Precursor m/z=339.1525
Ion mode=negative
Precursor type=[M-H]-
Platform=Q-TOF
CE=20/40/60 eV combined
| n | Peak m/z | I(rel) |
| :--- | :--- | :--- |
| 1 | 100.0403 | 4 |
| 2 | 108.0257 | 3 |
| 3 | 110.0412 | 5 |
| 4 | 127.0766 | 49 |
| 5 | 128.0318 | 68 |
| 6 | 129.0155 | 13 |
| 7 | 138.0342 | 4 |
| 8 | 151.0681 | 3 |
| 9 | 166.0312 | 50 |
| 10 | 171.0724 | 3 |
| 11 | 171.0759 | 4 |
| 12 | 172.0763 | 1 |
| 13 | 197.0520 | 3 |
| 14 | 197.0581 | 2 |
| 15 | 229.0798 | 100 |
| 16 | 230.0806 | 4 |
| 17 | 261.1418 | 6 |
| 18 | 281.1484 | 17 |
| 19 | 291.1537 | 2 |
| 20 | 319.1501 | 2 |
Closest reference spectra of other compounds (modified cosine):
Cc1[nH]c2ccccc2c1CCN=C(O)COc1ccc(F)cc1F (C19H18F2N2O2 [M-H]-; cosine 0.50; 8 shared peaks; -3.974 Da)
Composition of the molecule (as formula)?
C17H22F2N2O3
What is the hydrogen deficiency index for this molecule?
7
Predicted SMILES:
O=C(COc1cc(F)ccc1F)NCCNC(=O)C1CCCCC1
